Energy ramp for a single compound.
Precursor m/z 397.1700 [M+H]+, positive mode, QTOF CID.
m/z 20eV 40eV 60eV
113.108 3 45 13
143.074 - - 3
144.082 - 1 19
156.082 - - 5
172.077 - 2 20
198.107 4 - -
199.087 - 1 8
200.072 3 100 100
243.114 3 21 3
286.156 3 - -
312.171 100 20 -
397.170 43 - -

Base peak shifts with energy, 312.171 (C18H22N3O2+) first, then 200.072 (C12H10NO2+) at the top of the ramp.
{"fragments": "312.171 C18H22N3O2+, 243.114 C14H15N2O2+, 200.072 C12H10NO2+, 172.077 C11H10NO+, 144.082 C10H10N+, 113.108 C6H13N2+", "formula": "C21H24N4O2S", "smiles": "Cc1cc(C)c2ncc(C(=O)N3CCN(C(C)c4nccs4)CC3)c(O)c2c1"}
